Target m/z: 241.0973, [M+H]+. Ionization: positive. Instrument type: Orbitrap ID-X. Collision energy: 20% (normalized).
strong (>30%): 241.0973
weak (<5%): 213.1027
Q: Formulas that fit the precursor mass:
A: C6H14ClFN6O (-0.6 ppm), C14H12N2O2 (+0.6 ppm), C11H16ClF3 (+3.2 ppm), C9H15F3N2S (-3.3 ppm), C8H18Cl2N4 (-3.5 ppm); 9 CHNOPSFCl formulas within 5 ppm
Q: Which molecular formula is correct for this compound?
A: C14H12N2O2
Q: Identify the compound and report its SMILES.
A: CC(C)c1nc2c([nH]1)C(=O)C(=O)c1ccccc1-2
